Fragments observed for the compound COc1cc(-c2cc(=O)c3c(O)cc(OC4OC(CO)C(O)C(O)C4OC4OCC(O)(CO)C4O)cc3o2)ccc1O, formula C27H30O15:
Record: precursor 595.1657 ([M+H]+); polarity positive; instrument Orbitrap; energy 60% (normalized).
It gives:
s > 30 %: m/z 286.0474 [C15H10O6+] 301.0709 [C16H13O6+]
m 5–30 %: m/z 258.0522 [C14H10O5+]
